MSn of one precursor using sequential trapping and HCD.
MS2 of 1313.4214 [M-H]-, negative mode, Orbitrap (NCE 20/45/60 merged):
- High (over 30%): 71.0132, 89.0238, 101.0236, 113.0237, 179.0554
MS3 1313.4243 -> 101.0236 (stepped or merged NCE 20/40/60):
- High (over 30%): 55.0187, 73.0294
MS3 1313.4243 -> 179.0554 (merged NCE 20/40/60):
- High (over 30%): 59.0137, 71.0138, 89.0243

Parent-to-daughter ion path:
C48H81O41- -(C44H76O38)-> C4H5O3-
C48H81O41- -(C42H70O35)-> C6H11O6-
Q: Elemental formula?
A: C48H82O41
Q: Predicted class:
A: Organic oxygen compounds / Organooxygen compounds
Q: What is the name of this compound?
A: Fructo-oligosaccharide DP8/GF7
Q: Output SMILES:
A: C1(COC2(COC3(COC4(COC5(CO)OC(CO)C(O)C5O)OC(CO)C(O)C4O)OC(CO)C(O)C3O)OC(CO)C(O)C2O)(OCC2(OCC3(OC4OC(CO)C(O)C(O)C4O)OC(CO)C(O)C3O)OC(CO)C(O)C2O)OC(CO)C(O)C1O
